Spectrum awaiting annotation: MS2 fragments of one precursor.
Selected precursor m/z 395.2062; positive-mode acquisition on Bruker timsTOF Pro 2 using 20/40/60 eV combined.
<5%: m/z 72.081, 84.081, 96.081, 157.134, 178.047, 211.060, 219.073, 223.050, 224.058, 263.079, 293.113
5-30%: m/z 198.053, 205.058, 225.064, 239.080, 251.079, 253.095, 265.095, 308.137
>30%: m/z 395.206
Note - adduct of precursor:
[M+H]+
What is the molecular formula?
C20H25F3N4O
Compound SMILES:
CC(C)NC(=O)CN1CCCN(c2cc(C(F)(F)F)nc3ccccc23)CC1
